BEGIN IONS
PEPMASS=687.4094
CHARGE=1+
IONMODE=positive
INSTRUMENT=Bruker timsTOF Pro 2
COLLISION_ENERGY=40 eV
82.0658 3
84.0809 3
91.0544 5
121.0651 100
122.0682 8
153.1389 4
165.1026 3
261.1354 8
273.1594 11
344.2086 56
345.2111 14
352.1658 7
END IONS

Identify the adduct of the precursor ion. [2M+H]+. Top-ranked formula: C18H25N5O2. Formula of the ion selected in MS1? C36H51N10O4+. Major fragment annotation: 344.2086 C18H26N5O2+; 261.1354 C13H17N4O2+; 121.0651 C8H9O+; 91.0544 C7H7+; 82.0658 C5H8N+. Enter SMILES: COc1ccccc1CN(C)C(=O)c1nnn(C2CCNCC2)c1C.
